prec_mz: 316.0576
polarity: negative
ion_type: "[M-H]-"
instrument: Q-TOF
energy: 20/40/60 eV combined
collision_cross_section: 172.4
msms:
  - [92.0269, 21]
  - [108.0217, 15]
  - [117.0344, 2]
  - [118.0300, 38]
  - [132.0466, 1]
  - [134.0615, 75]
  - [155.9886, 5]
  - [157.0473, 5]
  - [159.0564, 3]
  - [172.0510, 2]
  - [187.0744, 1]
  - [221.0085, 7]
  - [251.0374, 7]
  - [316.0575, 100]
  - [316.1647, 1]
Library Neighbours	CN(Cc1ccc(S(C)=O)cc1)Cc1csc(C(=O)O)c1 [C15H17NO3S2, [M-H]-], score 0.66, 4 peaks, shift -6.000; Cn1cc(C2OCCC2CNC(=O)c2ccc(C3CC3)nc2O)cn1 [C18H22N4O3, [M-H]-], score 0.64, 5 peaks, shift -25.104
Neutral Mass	317.0646
Formula	C12H13F2N3O3S
Fragments	251.0374 C10H9N3O3S-, 221.0085 C8H7F2O3S-, 157.0473 C8H7F2O-
Groups	sulfonamide, benzene ring, pyrazole
Smiles	Cn1cc(NS(=O)(=O)c2ccc(OCC(F)F)cc2)cn1
Name	4-(2,2-difluoroethoxy)-N-(1-methyl-1H-pyrazol-4-yl)benzene-1-sulfonamide
